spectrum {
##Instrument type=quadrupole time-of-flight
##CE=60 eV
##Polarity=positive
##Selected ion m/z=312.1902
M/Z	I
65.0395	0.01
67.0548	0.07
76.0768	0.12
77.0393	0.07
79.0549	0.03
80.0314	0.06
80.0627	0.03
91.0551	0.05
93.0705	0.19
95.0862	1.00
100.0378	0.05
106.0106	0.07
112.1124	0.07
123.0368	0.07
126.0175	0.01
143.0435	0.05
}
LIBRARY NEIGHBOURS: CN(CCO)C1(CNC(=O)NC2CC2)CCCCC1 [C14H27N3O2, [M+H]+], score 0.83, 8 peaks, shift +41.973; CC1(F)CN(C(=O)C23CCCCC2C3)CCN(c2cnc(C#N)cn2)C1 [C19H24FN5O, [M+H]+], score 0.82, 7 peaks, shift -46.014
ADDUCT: [M+H]+
FORMULA: C13H24F3N3O2
FRAGMENTS: 112.1124 C7H14N+, 95.0862 C7H11+, 76.0768 C3H10NO+
SMILES: CN(CCO)C1(CNC(=O)NCC(F)(F)F)CCCCC1
